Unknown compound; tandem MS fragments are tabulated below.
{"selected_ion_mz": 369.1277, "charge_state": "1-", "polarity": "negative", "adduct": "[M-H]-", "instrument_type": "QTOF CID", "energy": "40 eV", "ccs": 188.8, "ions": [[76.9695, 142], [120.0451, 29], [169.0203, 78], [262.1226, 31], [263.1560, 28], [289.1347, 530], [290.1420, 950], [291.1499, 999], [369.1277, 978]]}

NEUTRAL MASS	370.1351
PRECURSOR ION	C20H21N2O3S-
FRAGMENTS	291.1499 C19H19N2O-, 290.1420 C19H18N2O-, 289.1347 C19H17N2O-, 169.0203 C7H7NO2S-, 76.9695 CHO2S-
FORMULA	C20H22N2O3S
SMILES	CS(=O)(=O)Nc1cccc(C(=O)N2CC3(CCCC3)c3ccccc32)c1
